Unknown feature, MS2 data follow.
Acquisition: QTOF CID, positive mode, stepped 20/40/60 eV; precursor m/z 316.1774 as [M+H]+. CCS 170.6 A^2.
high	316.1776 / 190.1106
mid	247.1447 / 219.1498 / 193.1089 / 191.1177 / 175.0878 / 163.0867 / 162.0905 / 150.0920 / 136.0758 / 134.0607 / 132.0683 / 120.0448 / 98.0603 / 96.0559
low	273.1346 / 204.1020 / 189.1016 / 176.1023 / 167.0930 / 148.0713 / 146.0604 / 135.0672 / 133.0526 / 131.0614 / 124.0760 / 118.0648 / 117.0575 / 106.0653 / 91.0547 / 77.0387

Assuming [M+H]+, what neutral mass results? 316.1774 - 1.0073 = 315.1701 Da.
With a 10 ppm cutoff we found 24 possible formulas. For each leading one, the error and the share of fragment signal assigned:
C13H22FN5O3 -1.7 ppm, 97%
C16H21N5O2 +1.9 ppm, 97%
C11H22ClN9 +4.6 ppm, 90%
Tied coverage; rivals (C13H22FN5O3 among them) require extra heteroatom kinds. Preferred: C16H21N5O2, +1.9 ppm, RDBE 9.
Observed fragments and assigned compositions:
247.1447 C14H19N2O2+, loss of C2H3N3
193.1089 C9H13N4O+, loss of C7H9NO
191.1177 C11H15N2O+, loss of C5H7N3O
190.1106 C9H12N5+, loss of C7H10O2
150.0920 C9H12NO+, loss of C7H10N4O
136.0758 C8H10NO+, loss of C8H12N4O
120.0448 C7H6NO+, loss of C9H16N4O
Hence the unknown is COc1ccccc1N1CCN(C(=O)C(C)n2cncn2)CC1, corresponding to C16H21N5O2.
